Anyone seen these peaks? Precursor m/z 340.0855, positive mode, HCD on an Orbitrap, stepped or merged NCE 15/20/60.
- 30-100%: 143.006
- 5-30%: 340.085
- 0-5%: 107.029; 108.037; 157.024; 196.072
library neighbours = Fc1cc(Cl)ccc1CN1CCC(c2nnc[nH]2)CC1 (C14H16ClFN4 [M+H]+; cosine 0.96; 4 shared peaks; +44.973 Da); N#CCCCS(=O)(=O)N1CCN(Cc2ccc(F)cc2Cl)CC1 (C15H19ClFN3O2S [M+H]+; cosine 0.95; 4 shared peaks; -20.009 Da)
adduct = [M+H]+
neutral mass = 339.0786
formula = C15H15ClFN3O3
fragments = 196.072 C8H10N3O3+, 143.006 C7H5ClF+
smiles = c1ccc(Cl)c(CN(CCC)C(=O)c2cc(C(=O)O)[nH]n2)c1F
